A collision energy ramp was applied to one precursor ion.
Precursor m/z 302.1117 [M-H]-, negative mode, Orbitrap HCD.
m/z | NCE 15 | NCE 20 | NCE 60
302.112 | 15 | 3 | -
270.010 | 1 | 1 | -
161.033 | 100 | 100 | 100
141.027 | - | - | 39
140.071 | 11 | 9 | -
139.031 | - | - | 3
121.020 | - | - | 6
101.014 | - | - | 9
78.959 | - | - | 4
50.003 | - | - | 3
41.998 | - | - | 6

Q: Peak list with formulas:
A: 161.033 C6H4F3N2-, 141.027 C6H3F2N2-, 140.071 C7H10NO2-
Q: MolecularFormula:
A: C13H16F3N3O2
Q: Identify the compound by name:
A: 3-[1-(hydroxymethyl)cyclopentyl]-1-[6-(trifluoromethyl)pyridin-3-yl]urea
Q: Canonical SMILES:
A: O=C(Nc1ccc(C(F)(F)F)nc1)NC1(CO)CCCC1
